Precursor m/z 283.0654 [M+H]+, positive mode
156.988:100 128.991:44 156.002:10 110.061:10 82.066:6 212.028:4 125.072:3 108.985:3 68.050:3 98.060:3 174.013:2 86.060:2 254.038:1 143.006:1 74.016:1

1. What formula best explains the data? C13H12ClFN2O2
2. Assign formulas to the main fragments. 156.002 C7H4ClFN+; 128.991 C6H3ClF+; 82.066 C5H8N+
3. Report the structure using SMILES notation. Cc1noc(C)c1CNC(=O)c1ccc(Cl)c(F)c1
4. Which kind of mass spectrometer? Bruker timsTOF Pro 2
5. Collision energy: 40 eV
6. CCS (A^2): 166.0
